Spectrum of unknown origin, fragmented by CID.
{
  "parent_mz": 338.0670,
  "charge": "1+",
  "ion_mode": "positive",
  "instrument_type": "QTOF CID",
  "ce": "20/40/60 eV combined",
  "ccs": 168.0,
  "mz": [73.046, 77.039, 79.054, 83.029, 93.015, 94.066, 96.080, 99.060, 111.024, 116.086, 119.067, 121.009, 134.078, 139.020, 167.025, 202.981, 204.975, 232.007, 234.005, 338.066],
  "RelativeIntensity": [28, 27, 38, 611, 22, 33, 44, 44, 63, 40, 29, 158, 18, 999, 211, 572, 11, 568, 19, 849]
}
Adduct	[M+H]+
Formula	C13H14F3NO4S
Name	4-{[3-(2,2-difluoroethyl)-3-methylazetidin-1-yl]sulfonyl}-2-fluorobenzoic acid
Smiles	OC(=O)c1ccc(S(=O)(=O)N2CC(C)(CC(F)F)C2)cc1F
